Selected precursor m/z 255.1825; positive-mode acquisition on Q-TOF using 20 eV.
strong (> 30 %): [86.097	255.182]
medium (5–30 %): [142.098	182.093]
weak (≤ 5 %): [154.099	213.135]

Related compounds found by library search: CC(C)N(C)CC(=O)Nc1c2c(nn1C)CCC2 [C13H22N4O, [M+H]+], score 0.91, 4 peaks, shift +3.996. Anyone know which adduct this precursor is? [M+H]+. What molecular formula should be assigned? C12H22N4O2. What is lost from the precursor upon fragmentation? C3H6 (propene) to 213.135. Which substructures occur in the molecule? amide; methoxy; tertiary amine; pyrazole. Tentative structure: N(C(=O)CN(C)C(C)C)c1ccn(CCOC)n1. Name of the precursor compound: N-[1-(2-methoxyethyl)-1H-pyrazol-3-yl]-2-[methyl(propan-2-yl)amino]acetamide.
